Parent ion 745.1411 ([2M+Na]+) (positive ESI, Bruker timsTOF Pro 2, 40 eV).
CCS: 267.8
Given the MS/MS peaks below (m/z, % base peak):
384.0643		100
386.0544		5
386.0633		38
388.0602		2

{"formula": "C15H20ClNO5S", "fragments": "384.0643 C15H20ClNNaO5S+"}
